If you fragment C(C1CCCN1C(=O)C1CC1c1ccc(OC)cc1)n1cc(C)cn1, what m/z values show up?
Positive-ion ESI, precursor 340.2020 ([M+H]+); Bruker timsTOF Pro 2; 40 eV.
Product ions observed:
mass/charge I(rel)
84.0811 50
91.0548 16
115.0547 6
117.0708 6
132.0576 9
142.0420 4
143.0493 7
144.0573 9
145.0644 5
147.0813 65
157.0653 22
160.0527 89
166.1342 5
175.0760 38
243.1252 6
258.1491 100
